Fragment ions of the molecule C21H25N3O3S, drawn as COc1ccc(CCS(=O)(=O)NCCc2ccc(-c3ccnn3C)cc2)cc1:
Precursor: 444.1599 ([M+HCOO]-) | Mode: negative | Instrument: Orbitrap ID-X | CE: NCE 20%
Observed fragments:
HIGH: [264.0792]
MID: [171.0916 398.1522]
LOW: [64.9695]
